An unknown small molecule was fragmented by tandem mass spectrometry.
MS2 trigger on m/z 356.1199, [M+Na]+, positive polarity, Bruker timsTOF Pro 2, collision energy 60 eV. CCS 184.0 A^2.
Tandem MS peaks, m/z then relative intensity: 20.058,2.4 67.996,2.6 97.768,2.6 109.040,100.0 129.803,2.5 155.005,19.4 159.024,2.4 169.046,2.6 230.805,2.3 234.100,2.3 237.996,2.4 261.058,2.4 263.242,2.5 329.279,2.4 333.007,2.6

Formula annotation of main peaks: 109.040 C5H5N2O+. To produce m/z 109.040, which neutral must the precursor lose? C9H13F3NNaO2. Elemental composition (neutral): C14H18F3N3O3. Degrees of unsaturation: 6. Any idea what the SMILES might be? N1(C(=O)c2cnn(C(C)C)c2C)CCC(C(=O)O)(C(F)(F)F)C1.
